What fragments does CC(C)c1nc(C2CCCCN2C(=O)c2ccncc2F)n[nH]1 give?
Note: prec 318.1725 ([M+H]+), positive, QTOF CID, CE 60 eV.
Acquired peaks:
Peak: 124.0196 / 100 = C6H3FNO+; Peak: 96.0246 / 96 = C5H3FN+; Peak: 162.1029 / 63 = C9H12N3+; Peak: 76.0181 / 18 = C5H2N+; Peak: 150.1024 / 13 = C8H12N3+; Peak: 136.0867 / 12 = C7H10N3+; Peak: 69.0138 / 10; Peak: 134.0714 / 9 = C7H8N3+
CCS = 174.2
